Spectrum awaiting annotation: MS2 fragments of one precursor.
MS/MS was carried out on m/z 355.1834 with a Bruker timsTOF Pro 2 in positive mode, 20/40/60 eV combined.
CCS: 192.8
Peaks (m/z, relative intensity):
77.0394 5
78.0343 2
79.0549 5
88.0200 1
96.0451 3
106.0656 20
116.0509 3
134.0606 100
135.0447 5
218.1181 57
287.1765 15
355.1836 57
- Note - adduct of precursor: [M+H]+
- Determine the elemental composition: C18H24F2N2O3
- Name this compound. N-{4-[(3S)-3-(difluoromethoxy)pyrrolidine-1-carbonyl]-2-methylphenyl}-3-methylbutanamide
- SMILES: Cc1cc(C(=O)N2CCC(OC(F)F)C2)ccc1NC(=O)CC(C)C
